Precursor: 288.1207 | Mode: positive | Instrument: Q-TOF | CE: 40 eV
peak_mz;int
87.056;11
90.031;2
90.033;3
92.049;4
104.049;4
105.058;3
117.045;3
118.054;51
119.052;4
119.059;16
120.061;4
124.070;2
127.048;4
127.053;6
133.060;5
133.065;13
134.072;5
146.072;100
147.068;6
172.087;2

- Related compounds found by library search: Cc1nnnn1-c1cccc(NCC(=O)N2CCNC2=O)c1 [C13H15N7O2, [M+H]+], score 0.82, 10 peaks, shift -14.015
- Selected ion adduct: [M+H]+
- So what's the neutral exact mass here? 287.1131
- Which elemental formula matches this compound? C12H13N7O2
- Annotate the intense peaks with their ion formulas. 147.068 C7H7N4+, 146.072 C8H8N3+, 119.052 C8H7O+, 118.054 C7H6N2+, 117.045 C7H5N2+, 104.049 C7H6N+, 92.049 C6H6N+, 87.056 C3H7N2O+
- Canonical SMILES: O=C(CNc1cccc(-n2cnnn2)c1)N1CCNC1=O
- Library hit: 1-(2-{[3-(1H-1,2,3,4-tetrazol-1-yl)phenyl]amino}acetyl)imidazolidin-2-one
